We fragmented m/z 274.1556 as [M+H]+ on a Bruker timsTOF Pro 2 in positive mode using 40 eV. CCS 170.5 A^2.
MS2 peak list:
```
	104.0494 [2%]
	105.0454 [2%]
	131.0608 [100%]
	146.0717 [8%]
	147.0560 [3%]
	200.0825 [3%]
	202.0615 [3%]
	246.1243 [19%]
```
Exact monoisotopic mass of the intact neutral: 273.1477
Composition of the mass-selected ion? C15H20N3O2+
Formula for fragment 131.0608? C8H7N2+
Neutral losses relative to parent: C2H4 (ethylene) to 246.1243
What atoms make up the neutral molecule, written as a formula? C15H19N3O2
Name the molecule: 4-{1-[5-(1-methoxypropyl)-1,2,4-oxadiazol-3-yl]cyclobutyl}pyridine
Report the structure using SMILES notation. CCC(OC)c1nc(C2(c3ccncc3)CCC2)no1
